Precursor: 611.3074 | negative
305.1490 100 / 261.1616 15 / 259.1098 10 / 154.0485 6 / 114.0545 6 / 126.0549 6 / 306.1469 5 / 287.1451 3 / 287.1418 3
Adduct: [2M-H]-. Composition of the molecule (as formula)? C16H22N2O4. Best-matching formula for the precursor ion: C32H43N4O8-. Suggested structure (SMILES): CCOc1cccc(CNC(=O)CN2CCCC2C(=O)O)c1. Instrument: Bruker timsTOF Pro 2. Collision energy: 20/40/60 eV combined. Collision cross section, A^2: 238.8.
